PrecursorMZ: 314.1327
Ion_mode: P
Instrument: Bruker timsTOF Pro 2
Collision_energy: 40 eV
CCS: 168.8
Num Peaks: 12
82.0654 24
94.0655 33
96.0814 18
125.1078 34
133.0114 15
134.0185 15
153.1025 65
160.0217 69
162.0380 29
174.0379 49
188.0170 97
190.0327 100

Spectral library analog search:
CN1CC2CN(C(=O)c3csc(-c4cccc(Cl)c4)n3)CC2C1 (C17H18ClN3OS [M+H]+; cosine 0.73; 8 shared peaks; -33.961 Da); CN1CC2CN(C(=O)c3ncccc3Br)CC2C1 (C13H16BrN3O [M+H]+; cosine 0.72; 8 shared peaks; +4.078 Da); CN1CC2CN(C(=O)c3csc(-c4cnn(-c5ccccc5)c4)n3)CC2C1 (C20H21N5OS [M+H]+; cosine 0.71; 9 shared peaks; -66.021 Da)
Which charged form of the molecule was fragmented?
[M+H]+
State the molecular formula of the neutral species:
C17H19N3OS
Write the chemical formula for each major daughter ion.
190.0327 C10H8NOS+, 188.0170 C10H6NOS+, 162.0380 C9H8NS+, 160.0217 C9H6NS+, 153.1025 C8H13N2O+, 125.1078 C7H13N2+, 94.0655 C6H8N+, 82.0654 C5H8N+
RDBE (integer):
10
Predicted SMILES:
CN1CC2CN(C(=O)c3nc(-c4ccccc4)cs3)CC2C1
